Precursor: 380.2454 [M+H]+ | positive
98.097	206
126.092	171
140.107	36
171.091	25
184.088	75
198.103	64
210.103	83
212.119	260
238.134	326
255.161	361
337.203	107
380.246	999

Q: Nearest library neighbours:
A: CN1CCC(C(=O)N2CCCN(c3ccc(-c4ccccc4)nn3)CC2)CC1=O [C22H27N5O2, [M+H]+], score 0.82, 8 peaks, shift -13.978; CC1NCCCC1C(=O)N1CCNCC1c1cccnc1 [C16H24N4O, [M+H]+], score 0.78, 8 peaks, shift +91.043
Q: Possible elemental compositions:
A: C22H29N5O (+2.4 ppm), C21H34ClN3O (-2.4 ppm), C18H37NO5S (-3.0 ppm); 24 CHNOPSFCl formulas within 10 ppm
Q: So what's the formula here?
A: C22H29N5O
Q: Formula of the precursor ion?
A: C22H30N5O+
Q: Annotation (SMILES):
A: CC1NCCCC1C(=O)N1CCCN(c2ccc(-c3ccccc3)nn2)CC1
Q: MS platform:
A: Bruker timsTOF Pro 2
Q: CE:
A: 20/40/60 eV combined
Q: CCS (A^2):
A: 191.6
